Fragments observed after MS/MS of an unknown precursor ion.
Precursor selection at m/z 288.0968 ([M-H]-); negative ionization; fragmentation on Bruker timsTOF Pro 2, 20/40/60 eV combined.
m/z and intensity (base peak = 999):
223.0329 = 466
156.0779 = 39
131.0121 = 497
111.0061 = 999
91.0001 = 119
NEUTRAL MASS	289.1038
FRAGMENTS	223.0329 C10H5F2N2O2-, 156.0779 C6H10N3O2-, 131.0121 C6H2F3-
FORMULA	C12H14F3N3O2
RDBE	6
GROUPS	amide; urea; benzene ring; aryl fluoride
SMILES	CN(C)C(=O)NCCNC(=O)c1cc(F)c(F)cc1F
